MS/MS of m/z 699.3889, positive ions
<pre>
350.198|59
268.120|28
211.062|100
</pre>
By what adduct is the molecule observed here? [2M+H]+. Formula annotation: C20H23N5O. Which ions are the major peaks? 350.198 C20H24N5O+; 268.120 C14H14N5O+; 211.062 C11H7N4O+. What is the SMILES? N#Cc1cnn(-c2ccc(C(=O)N(C3CCCCC3)C3CC3)cc2)c1N. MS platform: Bruker timsTOF Pro 2. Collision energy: 40 eV. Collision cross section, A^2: 276.1.
